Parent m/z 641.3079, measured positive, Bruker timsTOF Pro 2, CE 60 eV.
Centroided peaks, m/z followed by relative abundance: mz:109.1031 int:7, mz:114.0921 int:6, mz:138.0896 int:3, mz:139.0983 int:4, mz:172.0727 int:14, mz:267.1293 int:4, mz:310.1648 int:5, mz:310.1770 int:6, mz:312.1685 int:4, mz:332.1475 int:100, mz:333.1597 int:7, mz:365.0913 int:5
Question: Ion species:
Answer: [2M+Na]+
Question: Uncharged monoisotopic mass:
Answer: 309.1590
Question: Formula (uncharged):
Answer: C17H19N5O
Question: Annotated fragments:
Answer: 332.1475 C17H19N5NaO+, 139.0983 C6H11N4+
Question: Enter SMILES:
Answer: Cc1ccc(-c2nc(CN3CCn4c(C)nnc4C3)co2)cc1
